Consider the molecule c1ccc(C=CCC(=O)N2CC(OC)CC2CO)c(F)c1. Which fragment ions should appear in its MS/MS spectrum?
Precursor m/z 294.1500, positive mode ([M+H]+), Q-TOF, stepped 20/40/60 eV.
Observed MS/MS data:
5-30%: 78.0339 [C5H4N+]	80.0495 [C5H6N+]	100.0759 [C5H10NO+]	130.0654 [C9H8N+]	133.0451 [C9H6F+]	145.0457 [C10H6F+]	150.0719 [C9H9FN+]	205.0975	276.1144 [C16H17FO3+]	276.1400 [C16H19FNO2+]
>30%: 82.0653 [C5H8N+]	94.0654 [C6H8N+]	109.0450 [C7H6F+]	114.0916 [C6H12NO+]	115.0545 [C9H7+]	132.1022 [C6H14NO2+]	135.0608 [C9H8F+]	160.0759 [C10H10NO+]	294.1507 [C16H21FNO3+]
